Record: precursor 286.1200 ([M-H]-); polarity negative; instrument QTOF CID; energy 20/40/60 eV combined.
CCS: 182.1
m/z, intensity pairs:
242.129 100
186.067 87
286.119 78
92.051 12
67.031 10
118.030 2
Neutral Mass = 287.1270
Precursor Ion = C15H16N3O3-
Fragments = 242.129 C14H16N3O-, 186.067 C10H8N3O-, 92.051 C6H6N-
Neutral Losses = CO2 (carbon dioxide) to 242.129
Formula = C15H17N3O3
Rdbe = 9
Groups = carboxylic acid; amide; benzene ring; pyrazole
Smiles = CC(C)(C)n1cc(C(=O)Nc2ccc(C(=O)O)cc2)cn1
Name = 4-(1-tert-butyl-1H-pyrazole-4-amido)benzoic acid
